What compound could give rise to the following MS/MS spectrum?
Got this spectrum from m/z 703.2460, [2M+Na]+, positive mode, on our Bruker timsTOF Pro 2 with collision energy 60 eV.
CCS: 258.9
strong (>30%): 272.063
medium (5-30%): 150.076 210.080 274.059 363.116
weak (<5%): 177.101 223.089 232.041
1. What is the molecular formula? C16H24N2O2S2
2. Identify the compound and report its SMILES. CC1CN(C(=O)NCCS(=O)Cc2ccccc2)CC(C)S1
